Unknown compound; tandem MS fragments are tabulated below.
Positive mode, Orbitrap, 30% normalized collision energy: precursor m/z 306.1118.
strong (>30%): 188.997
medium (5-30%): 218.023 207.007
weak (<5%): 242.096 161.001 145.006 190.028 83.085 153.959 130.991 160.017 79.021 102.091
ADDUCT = [M+H]+
NEUTRAL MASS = 305.1045
PRECURSOR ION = C11H20N3O5S+
FRAGMENTS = 242.096 C10H16N3O2S+, 218.023 C6H8N3O4S+, 188.997 C5H5N2O4S+, 161.001 C4H5N2O3S+
FORMULA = C11H19N3O5S
RDBE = 4
GROUPS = carboxylic acid; alcohol; sulfonamide; pyrazole
SMILES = CC(C)C(C)(O)CNS(=O)(=O)c1cnn(CC(=O)O)c1
